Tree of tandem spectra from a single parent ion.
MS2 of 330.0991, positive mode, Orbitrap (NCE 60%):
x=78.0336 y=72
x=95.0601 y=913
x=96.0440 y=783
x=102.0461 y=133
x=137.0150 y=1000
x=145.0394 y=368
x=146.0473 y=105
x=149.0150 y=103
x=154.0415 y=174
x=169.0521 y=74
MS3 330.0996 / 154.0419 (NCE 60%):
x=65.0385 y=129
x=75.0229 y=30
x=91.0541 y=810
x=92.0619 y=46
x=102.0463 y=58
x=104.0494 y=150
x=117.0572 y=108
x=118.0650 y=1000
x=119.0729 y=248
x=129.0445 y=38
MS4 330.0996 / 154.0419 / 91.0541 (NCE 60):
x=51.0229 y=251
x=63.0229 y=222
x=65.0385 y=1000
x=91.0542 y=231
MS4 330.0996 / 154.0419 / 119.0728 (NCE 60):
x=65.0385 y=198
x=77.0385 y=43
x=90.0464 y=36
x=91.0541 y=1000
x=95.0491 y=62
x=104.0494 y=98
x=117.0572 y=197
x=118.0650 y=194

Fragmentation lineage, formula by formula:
C17H17ClN3O2+, minus C9H8N2O2 gives C8H9ClN+, minus CH2ClN gives C7H7+
C17H17ClN3O2+, minus C9H8N2O2 gives C8H9ClN+, minus Cl gives C8H9N+
adduct	[M+H]+
formula	C17H16ClN3O2
smiles	COC(CNc1cc(=O)n2ccccc2n1)c1ccccc1Cl
